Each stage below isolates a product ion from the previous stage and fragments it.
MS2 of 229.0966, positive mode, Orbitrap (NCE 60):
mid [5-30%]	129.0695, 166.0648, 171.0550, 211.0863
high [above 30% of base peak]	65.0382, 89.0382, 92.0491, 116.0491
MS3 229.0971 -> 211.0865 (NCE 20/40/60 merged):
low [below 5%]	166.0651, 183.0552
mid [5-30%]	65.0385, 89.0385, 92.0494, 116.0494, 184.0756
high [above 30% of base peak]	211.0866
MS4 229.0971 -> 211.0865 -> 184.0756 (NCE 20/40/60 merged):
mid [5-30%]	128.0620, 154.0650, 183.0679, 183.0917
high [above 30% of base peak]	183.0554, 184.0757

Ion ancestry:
C13H13N2O2+ -(H2O)-> C13H11N2O+ -(CHN)-> C12H10NO+
1. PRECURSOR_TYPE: [M+H]+
2. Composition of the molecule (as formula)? C13H12N2O2
3. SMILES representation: O=C(O)c1ccccc1-n1ccc(C2CC2)n1
4. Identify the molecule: 2-(3-cyclopropyl-1H-pyrazol-1-yl)benzoic acid
